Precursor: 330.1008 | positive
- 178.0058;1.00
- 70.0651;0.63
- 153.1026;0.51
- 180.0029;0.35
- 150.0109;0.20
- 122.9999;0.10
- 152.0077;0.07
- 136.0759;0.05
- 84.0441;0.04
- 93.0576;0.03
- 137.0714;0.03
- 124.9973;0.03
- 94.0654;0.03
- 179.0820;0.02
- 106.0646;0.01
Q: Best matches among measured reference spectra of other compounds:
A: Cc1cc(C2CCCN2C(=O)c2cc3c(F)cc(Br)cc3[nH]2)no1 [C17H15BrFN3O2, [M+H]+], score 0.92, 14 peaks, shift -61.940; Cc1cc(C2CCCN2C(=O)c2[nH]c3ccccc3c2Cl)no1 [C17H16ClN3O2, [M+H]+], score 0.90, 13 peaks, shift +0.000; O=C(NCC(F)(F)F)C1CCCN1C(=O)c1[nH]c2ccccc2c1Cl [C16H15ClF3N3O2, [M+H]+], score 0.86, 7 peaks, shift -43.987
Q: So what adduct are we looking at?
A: [M+H]+
Q: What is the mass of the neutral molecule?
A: 329.0931
Q: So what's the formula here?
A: C17H16ClN3O2
Q: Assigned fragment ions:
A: 178.0058 C9H5ClNO+, 153.1026 C8H13N2O+, 150.0109 C8H5ClN+, 136.0759 C8H10NO+, 93.0576 C6H7N+, 84.0441 C4H6NO+, 70.0651 C4H8N+
Q: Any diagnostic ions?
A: 70.0651 = pyrrolinium (proline/pyrrolidine immonium)
Q: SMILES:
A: c1c(Cl)ccc2[nH]c(C(=O)N3CCCC3c3cc(C)on3)cc12
Q: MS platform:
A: Bruker timsTOF Pro 2
Q: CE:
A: 40 eV
Q: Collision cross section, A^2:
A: 176.6
